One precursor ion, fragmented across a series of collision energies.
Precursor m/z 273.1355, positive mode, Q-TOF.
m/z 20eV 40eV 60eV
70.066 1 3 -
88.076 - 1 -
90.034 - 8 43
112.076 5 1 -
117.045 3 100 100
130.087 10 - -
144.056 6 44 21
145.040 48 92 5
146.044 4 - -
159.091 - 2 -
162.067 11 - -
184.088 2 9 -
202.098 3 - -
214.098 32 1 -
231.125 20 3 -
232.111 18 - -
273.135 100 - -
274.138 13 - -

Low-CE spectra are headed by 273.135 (C14H17N4O2+); high-CE spectra are headed by 117.045 (C7H5N2+).
ADDUCT: [M+H]+
FRAGMENTS: 231.125 C12H15N4O+; 214.098 C12H12N3O+; 162.067 C8H8N3O+; 145.040 C8H5N2O+; 144.056 C8H6N3+; 117.045 C7H5N2+
FORMULA: C14H16N4O2
SMILES: CC(=O)N1CC(C)(NC(=O)c2cc3cccn3cn2)C1
